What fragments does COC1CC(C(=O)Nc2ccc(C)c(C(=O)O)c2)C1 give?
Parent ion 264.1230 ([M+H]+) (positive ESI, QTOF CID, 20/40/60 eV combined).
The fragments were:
264.1239,0.12(C14H18NO4+) 246.1134,0.60(C14H16NO3+) 232.0979,1.00(C13H14NO3+) 214.0874,0.29(C13H12NO2+) 204.1025,0.19(C12H14NO2+) 190.0505,0.34(C10H8NO3+) 188.1077,0.10(C12H14NO+) 186.0924,0.16(C12H12NO+) 178.0505,0.32(C9H8NO3+) 162.0557,0.18(C9H8NO2+) 160.0767,0.16(C10H10NO+) 150.0555,0.22(C8H8NO2+) 146.0612,0.39(C9H8NO+) 135.0448,0.11(C8H7O2+) 134.0607,0.36(C8H8NO+) 132.0449,0.48(C8H6NO+) 113.0604,0.16(C6H9O2+) 106.0659,0.16(C7H8N+) 104.0499,0.32(C7H6N+) 77.0389,0.29(C6H5+)
